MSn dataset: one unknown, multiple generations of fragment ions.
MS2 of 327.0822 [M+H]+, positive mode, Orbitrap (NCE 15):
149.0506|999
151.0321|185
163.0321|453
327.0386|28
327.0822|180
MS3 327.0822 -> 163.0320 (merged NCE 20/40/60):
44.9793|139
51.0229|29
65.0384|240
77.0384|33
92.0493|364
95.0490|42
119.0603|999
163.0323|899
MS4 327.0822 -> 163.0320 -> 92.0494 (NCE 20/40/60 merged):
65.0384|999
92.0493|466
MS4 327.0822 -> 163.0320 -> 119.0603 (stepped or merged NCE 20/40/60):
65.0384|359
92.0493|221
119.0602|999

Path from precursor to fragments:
C15H12FN6S+ -(C7H5FN4)-> C8H7N2S+ -(CS)-> C7H7N2+
What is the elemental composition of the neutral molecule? C15H11FN6S
Compound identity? 1H-benzimidazol-2-yl [1-(4-fluorophenyl)-1H-tetraazol-5-yl]methyl sulfide
Canonical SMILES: Fc1ccc(-n2nnnc2CSc2nc3ccccc3[nH]2)cc1
